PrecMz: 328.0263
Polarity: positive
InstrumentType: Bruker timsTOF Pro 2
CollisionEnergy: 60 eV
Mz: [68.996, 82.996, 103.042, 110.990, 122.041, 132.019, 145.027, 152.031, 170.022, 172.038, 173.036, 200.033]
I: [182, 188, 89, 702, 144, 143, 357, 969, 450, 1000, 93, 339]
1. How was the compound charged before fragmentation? [M+H]+
2. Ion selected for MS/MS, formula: C14H9F3NO3S+
3. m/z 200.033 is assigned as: C9H5F3NO+
4. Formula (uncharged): C14H8F3NO3S
5. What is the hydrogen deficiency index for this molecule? 10
6. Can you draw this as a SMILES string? O=C(OCc1nc2cc(C(F)(F)F)ccc2o1)c1ccsc1
